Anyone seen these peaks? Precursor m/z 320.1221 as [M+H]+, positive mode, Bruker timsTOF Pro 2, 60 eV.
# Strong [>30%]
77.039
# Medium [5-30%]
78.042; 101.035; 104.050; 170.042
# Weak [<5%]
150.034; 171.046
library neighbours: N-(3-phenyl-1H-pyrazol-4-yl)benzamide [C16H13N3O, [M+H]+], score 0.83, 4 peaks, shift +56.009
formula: C13H16F3N3O3
fragments: 170.042 C8H6F2NO+, 104.050 C7H6N+, 101.035 C3H5N2O2+, 77.039 C6H5+
diagnostic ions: 77.039 = phenyl
smiles: CCCNC(=O)NC(=O)CNc1ccccc1OC(F)(F)F
